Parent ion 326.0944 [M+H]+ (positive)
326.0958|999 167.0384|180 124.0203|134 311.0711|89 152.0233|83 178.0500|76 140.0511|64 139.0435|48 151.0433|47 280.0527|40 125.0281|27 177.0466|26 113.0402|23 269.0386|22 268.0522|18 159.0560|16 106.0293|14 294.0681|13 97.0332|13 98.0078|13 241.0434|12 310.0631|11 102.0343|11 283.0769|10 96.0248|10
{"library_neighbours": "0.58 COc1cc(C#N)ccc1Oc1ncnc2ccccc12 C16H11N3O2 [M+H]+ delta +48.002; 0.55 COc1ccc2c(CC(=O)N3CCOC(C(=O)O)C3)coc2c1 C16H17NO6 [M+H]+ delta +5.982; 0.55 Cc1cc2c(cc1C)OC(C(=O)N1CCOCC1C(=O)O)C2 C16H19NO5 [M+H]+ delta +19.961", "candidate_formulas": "C11H18Cl2FN5O (-0.4 ppm), C19H16ClNO2 (+0.5 ppm), C12H16ClN7S (-1.6 ppm), C9H14ClF2N7O2 (+1.7 ppm), C17H12FN3O3 (+2.6 ppm); 67 CHNOPSFCl formulas within 10 ppm", "formula": "C17H12FN3O3", "neutral_losses": "CH3 (a methyl radical) to 311.0711", "smiles": "COc1cc2c(Oc3ccc(C#N)cc3OC)ncnc2cc1F", "instrument": "Bruker timsTOF Pro 2", "collision_energy": "20/40/60 eV combined", "ccs": "179.1"}
